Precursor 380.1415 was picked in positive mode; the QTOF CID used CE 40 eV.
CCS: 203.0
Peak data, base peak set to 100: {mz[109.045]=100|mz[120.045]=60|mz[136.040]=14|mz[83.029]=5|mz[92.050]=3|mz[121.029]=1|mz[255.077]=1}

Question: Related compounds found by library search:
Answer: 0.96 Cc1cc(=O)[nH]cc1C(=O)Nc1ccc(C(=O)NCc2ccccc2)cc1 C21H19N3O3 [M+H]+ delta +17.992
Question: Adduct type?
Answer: [M+H]+
Question: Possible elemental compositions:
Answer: C21H18FN3O3 (+2.6 ppm), C13H28ClF2N3OS2 (+3.1 ppm), C19H18ClN7 (+7.9 ppm); 114 CHNOPSFCl formulas within 10 ppm
Question: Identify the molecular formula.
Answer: C21H18FN3O3
Question: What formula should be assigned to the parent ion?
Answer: C21H19FN3O3+
Question: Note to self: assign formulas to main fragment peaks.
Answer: 120.045 C7H6NO+; 109.045 C7H6F+
Question: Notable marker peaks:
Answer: 109.045 = fluorobenzyl
Question: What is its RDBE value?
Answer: 14
Question: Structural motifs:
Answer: amide; benzene ring; pyridine; aryl fluoride
Question: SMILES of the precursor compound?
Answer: Cc1cc(=O)[nH]cc1C(=O)Nc1ccc(C(=O)NCc2ccc(F)cc2)cc1
